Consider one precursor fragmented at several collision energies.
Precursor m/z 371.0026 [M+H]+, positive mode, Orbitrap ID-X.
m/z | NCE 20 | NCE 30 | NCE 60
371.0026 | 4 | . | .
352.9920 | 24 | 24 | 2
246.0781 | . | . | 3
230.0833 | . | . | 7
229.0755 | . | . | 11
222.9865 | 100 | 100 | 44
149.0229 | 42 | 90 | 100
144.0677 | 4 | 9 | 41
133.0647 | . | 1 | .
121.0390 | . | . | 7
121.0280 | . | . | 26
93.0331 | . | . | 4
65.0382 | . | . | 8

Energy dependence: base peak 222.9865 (C9H8BrN2+) at low CE -> 149.0229 (C8H5O3+) at high CE.
What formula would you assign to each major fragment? 352.9920 C17H10BrN2O2+, 229.0755 C16H9N2+, 222.9865 C9H8BrN2+, 149.0229 C8H5O3+, 144.0677 C9H8N2+, 121.0280 C7H5O2+
What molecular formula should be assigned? C17H11BrN2O3
Write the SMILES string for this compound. n1cccc2c(Br)ccc(NC(=O)c3ccccc3C(=O)O)c12
